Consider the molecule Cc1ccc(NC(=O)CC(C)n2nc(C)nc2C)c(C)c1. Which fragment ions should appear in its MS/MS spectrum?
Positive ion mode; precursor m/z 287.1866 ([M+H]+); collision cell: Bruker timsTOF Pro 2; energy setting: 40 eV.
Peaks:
77.0387 3 (C6H5+) / 79.0544 4 / 98.0715 70 (C4H8N3+) / 103.0547 3 (C8H7+) / 105.0701 32 (C8H9+) / 120.0812 100 (C8H10N+) / 122.0960 4 (C8H12N+) / 148.0761 39 (C9H10NO+) / 190.1227 2 (C12H16NO+)
